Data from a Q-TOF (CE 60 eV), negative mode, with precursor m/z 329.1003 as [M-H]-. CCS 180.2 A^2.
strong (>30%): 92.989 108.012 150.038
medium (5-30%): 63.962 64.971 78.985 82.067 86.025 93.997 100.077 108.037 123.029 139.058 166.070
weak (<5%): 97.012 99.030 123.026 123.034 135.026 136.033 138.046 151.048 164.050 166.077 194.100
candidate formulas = C14H22N2O3S2 (+1.2 ppm), C12H24FO5PS (+2.9 ppm), C12H27O4PS2 (-3.8 ppm); 72 CHNOPSFCl formulas within 10 ppm
formula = C14H22N2O3S2
fragments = 166.070 C9H12NS-; 150.038 C8H8NS-; 108.012 C2H6NO2S-; 92.989 CH3NO2S-; 63.962 O2S-
name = N-({4H,5H,6H-cyclopenta[b]thiophen-2-yl}methyl)-2-(methylsulfamoyl)-N-(propan-2-yl)acetamide
smiles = CNS(=O)(=O)CC(=O)N(Cc1cc2c(s1)CCC2)C(C)C
